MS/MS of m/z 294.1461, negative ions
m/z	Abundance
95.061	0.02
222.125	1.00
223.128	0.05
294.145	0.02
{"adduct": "[M-H]-", "candidate_formulas": "C14H21N3O4 (+0.6 ppm), C14H27ClFNS (-1.0 ppm), C9H22ClN7O2 (+3.5 ppm), C13H26ClNO4 (-5.6 ppm), C13H24F2NO2P (+7.1 ppm); 19 CHNOPSFCl formulas within 10 ppm", "formula": "C14H21N3O4", "rdbe": "6", "name": "3-[1-(5-ethyl-1H-pyrazol-3-yl)-N-[(oxolan-2-yl)methyl]formamido]propanoic acid", "smiles": "C(C)c1cc(C(=O)N(CCC(=O)O)CC2CCCO2)n[nH]1", "instrument": "Bruker timsTOF Pro 2", "collision_energy": "20 eV", "ccs": "173.3"}
